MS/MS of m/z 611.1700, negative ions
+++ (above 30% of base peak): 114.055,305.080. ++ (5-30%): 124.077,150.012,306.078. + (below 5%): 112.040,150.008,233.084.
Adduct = [2M-H]-
Neutral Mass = 306.0884
Formula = C14H15ClN4O2
Rdbe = 9
Smiles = O=C(O)C1CCCN1Cc1cn(-c2ccc(Cl)cc2)nn1
Instrument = Bruker timsTOF Pro 2
Collision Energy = 40 eV
Ccs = 230.5
